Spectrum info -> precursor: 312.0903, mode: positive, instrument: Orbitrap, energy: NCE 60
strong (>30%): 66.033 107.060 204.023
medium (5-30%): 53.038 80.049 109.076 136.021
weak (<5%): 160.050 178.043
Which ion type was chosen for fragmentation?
[M+H]+
Formula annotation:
C15H13N5OS
Inferred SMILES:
Cc1ncnc(C(=O)Nc2nc(-c3ccccn3)cs2)c1C
